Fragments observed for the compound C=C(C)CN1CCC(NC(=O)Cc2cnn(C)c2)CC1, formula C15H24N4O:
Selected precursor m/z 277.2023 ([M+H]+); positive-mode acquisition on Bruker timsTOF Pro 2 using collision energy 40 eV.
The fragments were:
67.0537 4 <C5H7+>, 70.0650 4 <C4H8N+>, 82.0652 27 <C5H8N+>, 84.0811 32 <C5H10N+>, 95.0608 43 <C5H7N2+>, 96.0813 4 <C6H10N+>, 108.0815 8 <C7H10N+>, 110.0975 14 <C7H12N+>, 123.0563 9 <C6H7N2O+>, 123.1044 4 <C8H13N+>, 136.1126 16 <C9H14N+>, 138.1285 100 <C9H16N+>
Collision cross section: 169.2
